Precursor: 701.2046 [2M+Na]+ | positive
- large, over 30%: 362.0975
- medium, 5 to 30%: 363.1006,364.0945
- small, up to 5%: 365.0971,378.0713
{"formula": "C15H21N3O2S2", "instrument": "Bruker timsTOF Pro 2", "collision_energy": "20 eV", "ccs": "258.9"}
